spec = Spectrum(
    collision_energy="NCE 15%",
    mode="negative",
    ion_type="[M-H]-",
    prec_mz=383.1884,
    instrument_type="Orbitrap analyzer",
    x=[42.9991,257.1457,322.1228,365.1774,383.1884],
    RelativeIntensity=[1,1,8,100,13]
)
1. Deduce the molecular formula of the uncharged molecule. C19H25BN4O4
2. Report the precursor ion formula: C19H24BN4O4-
3. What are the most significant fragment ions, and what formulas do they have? 365.1774 C19H22BN4O3-
4. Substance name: Bortezomib
5. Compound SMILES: N(C(=O)C(Cc1ccccc1)NC(=O)c1cnccn1)C(CC(C)C)B(O)O
